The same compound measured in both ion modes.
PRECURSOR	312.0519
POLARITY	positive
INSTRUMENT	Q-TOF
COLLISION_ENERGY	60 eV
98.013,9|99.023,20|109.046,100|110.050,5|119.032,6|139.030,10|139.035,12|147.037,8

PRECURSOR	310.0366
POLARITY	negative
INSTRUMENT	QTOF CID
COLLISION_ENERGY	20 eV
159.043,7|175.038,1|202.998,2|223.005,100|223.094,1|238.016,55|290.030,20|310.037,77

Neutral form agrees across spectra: 311.0446 from 312.0519 as [M+H]+; 311.0439 from 310.0366 as [M-H]-.
What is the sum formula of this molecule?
C11H12F3NO4S
Which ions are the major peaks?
from the [M-H]- precursor, 290.030 C11H10F2NO4S-, 238.016 C8H7F3NO2S-, 223.005 C8H6F3O2S-, 159.043 C8H6F3-
Identify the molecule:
(2S)-2-[4-(2,2,2-trifluoroethyl)benzenesulfonamido]propanoic acid
Deduced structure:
O=S(=O)(NC(C)C(=O)O)c1ccc(CC(F)(F)F)cc1
